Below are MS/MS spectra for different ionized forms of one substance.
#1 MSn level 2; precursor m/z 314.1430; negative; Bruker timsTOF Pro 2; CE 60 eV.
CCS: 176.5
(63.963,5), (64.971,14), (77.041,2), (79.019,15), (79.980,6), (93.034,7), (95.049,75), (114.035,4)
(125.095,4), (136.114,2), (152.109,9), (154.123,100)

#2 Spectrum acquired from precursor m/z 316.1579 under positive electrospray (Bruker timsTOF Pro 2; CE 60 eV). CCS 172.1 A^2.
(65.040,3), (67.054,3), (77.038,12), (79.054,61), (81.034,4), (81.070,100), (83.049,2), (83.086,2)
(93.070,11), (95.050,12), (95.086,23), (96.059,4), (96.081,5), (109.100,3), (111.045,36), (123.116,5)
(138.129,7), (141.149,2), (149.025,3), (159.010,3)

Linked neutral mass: 315.1503 from 314.1430 as [M-H]-; 315.1506 from 316.1579 as [M+H]+
{"formula": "C15H25NO4S", "fragments": "from the [M+H]+ precursor, 95.086 C7H11+, 95.050 C6H7O+, 81.070 C6H9+, 79.054 C6H7+, 77.038 C6H5+", "smiles": "Cc1cc(S(=O)(=O)NCC2(CCO)CCCCC2)c(C)o1"}
